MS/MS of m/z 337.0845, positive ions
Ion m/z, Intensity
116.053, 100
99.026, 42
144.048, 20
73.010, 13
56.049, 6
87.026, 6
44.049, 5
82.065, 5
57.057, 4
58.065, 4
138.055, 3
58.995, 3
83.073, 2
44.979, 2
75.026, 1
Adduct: [M+H]+
Candidate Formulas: C13H18FO7P (-0.6 ppm), C15H16N2O5S (-2.3 ppm), C10H19F2O8P (-4.0 ppm); 50 CHNOPSFCl formulas within 5 ppm
Formula: C15H16N2O5S
Smiles: C(C(=O)Nc1ccc2c(c1)OCO2)N1C(=O)C(C)SC(C)C1=O
Instrument: Orbitrap ID-X
Collision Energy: 60% (normalized)
